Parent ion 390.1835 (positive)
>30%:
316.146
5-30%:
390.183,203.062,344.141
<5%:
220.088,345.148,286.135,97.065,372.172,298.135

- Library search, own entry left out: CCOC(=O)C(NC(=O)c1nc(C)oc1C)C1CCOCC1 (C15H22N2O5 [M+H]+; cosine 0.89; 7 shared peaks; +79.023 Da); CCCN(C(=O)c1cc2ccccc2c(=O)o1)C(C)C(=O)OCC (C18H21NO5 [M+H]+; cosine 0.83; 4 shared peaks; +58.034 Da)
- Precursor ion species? [M+H]+
- what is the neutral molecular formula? C20H24FN3O4
- Label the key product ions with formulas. 344.141 C18H19FN3O3+, 316.146 C17H19FN3O2+, 203.062 C11H8FN2O+
- Molecular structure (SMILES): CCOC(=O)C(NC(=O)c1cc(C)n(-c2cccc(F)c2)n1)C1CCOCC1
- Instrument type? Bruker timsTOF Pro 2
- Which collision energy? 20 eV
- Collision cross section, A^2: 197.7
